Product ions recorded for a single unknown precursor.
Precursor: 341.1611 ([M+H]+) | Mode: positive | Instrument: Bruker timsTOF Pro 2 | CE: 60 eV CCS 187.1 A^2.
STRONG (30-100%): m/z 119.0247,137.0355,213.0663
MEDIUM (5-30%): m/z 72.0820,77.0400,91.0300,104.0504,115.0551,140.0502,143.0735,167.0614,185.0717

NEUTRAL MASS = 340.1535
PRECURSOR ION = C18H21N4O3+
FRAGMENTS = 213.0663 C12H9N2O2+, 137.0355 C6H5N2O2+, 119.0247 C6H3N2O+
DIAGNOSTIC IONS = 77.0400 = phenyl
FORMULA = C18H20N4O3
RDBE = 11
GROUPS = amide, urea, benzene ring, pyridine, pyrrolidine
SMILES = O=C(NCC(=O)N1CCCC1)Nc1ccnc(Oc2ccccc2)c1
